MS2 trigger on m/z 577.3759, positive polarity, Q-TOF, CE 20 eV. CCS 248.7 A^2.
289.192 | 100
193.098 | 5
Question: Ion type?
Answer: [2M+H]+
Question: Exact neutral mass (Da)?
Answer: 288.1838
Question: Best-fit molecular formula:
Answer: C17H24N2O2
Question: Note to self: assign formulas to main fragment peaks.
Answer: 289.192 C17H25N2O2+; 193.098 C10H13N2O2+
Question: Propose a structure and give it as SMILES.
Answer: C1CC(N(C(=O)c2cc(C)cc(O)n2)C2CC2)CCC1C
